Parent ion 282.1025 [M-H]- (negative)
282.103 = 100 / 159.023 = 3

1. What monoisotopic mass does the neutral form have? 283.1103
2. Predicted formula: C11H17N5O2S
3. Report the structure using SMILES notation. CCc1nn(C)cc1NS(=O)(=O)c1c(C)cnn1C
4. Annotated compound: N-(3-ethyl-1-methyl-1H-pyrazol-4-yl)-1,4-dimethyl-1H-pyrazole-5-sulfonamide
5. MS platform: Orbitrap ID-X
6. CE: NCE 20
